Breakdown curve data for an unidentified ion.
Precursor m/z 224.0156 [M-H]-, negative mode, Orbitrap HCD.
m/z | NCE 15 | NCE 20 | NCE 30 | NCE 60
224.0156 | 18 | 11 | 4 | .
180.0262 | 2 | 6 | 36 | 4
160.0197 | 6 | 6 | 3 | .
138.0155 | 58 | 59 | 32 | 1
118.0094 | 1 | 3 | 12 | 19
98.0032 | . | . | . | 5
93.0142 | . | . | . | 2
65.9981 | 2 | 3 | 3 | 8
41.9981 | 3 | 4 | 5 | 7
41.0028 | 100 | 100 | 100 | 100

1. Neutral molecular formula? C10H5F2NO3
2. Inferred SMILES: O=C(O)c1cc(-c2cc(F)ccc2F)no1
